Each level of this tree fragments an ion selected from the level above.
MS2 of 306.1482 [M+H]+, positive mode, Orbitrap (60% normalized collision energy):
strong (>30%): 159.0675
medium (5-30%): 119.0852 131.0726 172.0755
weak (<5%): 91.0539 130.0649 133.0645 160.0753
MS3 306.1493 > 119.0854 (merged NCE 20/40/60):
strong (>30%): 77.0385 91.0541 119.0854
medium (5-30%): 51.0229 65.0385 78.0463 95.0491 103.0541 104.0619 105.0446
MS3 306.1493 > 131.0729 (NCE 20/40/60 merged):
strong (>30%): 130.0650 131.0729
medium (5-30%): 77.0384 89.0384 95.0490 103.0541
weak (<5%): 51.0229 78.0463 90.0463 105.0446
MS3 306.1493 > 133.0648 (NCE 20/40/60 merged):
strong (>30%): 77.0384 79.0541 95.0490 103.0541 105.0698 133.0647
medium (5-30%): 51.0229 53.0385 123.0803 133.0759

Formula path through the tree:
C20H20NO2+ -(C11H9NO2)-> C9H11+
C20H20NO2+ -(C11H11O2)-> C9H9N+
C20H20NO2+ -(C11H11NO)-> C9H9O+
What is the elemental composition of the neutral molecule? C20H19NO2. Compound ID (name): 1-(3,4-dimethylphenyl)-2-[(2-methyl-8-quinolinyl)oxy]ethanone. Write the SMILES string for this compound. Cc1ccc2cccc(OCC(=O)c3ccc(C)c(C)c3)c2n1.
